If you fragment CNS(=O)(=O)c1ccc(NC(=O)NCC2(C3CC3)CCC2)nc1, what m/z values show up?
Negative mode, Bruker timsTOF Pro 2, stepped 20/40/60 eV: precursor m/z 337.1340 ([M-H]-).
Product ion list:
strong (>30%): 186.0337
medium (5-30%): 92.0377 93.0452 337.1333
weak (<5%): 120.0570 155.9999 212.0125
